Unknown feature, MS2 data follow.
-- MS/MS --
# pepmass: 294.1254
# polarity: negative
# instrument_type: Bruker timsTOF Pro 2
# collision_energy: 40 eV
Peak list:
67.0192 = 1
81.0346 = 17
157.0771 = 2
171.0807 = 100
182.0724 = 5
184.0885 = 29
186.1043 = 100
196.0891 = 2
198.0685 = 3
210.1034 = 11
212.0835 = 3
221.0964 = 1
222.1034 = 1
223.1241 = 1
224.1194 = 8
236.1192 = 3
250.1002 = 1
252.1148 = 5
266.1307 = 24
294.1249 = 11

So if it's [M-H]-, the molecule itself is 294.1254 + 1.0073 = 295.1327 Da.
Candidates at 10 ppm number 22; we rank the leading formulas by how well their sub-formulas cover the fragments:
C17H17N3O2 +2.0 ppm, 100%
C15H22NO3P -3.6 ppm, 100%
C16H22ClNO2 -4.2 ppm, 100%
C9H21N5O4S +4.2 ppm, 100%
C10H14FN9O +7.3 ppm, 100%
Result: C17H17N3O2 (+2.0 ppm, RDBE 11). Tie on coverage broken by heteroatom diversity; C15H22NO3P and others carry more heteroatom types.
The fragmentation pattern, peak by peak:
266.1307 C16H16N3O-, loss of carbon monoxide (CO)
252.1148 C15H14N3O-, loss of C2H2O
224.1194 C14H14N3-, loss of C3H2O2
186.1043 C11H12N3-, loss of C6H4O2
184.0885 C11H10N3-, loss of C6H6O2
182.0724 C11H8N3-, loss of C6H8O2
81.0346 C5H5O-, loss of C12H11N3O
Annotation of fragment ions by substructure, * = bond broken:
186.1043 *Nc1cc(-c2ccccc2C)nn1C
184.0885 *Nc1cc(-c2ccccc2C)nn1C
81.0346 *c1ccoc1C
So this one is 2-methyl-N-[1-methyl-3-(2-methylphenyl)-1H-pyrazol-5-yl]furan-3-carboxamide, C17H17N3O2, with SMILES Cc1ccccc1-c1cc(NC(=O)c2ccoc2C)n(C)n1.
